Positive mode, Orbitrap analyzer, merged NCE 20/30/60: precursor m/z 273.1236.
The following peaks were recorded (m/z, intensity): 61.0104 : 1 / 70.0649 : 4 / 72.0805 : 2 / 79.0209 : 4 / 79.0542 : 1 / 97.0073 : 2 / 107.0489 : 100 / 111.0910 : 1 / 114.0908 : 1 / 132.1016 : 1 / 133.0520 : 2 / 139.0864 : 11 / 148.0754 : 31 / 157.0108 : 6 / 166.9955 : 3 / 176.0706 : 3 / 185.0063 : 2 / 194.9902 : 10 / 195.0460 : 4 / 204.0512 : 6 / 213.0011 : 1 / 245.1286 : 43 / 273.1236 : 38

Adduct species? [M+H]+. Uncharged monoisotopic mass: 272.1161. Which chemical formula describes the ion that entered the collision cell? C15H17N2O3+. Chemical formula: C15H16N2O3. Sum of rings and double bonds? 9. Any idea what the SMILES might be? CN1C(=O)C2CCCN2C(=O)C1=Cc1ccc(O)cc1.
